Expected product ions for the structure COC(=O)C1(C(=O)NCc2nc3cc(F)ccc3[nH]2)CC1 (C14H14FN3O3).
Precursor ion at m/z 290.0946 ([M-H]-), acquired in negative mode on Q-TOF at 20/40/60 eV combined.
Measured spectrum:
# STRONG
190.0421 [C9H5FN3O-]
# MEDIUM
135.0369 [C7H4FN2-], 258.0697 [C13H9FN3O2-], 290.0946 [C14H13FN3O3-]
CCS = 167.3
